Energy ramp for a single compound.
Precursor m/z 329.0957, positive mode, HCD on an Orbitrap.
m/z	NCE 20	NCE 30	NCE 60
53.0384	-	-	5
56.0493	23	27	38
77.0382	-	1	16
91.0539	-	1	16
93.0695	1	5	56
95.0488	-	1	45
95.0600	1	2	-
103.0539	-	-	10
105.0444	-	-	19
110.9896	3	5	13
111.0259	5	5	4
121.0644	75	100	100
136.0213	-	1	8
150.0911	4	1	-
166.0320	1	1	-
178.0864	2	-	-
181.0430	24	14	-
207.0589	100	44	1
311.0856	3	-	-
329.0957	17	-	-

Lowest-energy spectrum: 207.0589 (C10H11N2OS+) on top. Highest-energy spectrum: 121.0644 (C8H9O+) on top.
Give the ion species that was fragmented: [M+H]+
Deduce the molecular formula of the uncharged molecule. C17H16N2O3S
Structure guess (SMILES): CC(Oc1ccccc1)C(=O)NCc1cc(-c2cccs2)on1
